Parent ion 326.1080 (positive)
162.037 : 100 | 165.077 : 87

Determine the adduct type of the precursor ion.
[M+H]+
Exact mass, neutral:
325.0997
Q: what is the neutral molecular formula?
C16H15N5OS
Annotated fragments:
165.077 C7H9N4O+, 162.037 C9H8NS+
Structure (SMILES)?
CN(C)c1ncc(NC(=O)c2nc(-c3ccccc3)cs2)cn1
Instrument:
Orbitrap ID-X
CE:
30% (normalized)
